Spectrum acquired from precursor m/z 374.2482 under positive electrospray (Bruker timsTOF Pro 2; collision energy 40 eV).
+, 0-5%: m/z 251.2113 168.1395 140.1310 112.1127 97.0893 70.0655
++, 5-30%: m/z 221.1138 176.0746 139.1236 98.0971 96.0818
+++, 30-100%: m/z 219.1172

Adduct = [M+H]+
Formula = C18H35N3O3S
Groups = amide; tertiary amine; sulfonamide; piperidine
Smiles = C1CCCC(CNC(=O)CCN2CCC(N(CC)S(C)(=O)=O)CC2)C1
Name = N-(cyclohexylmethyl)-3-[4-(N-ethylmethanesulfonamido)piperidin-1-yl]propanamide
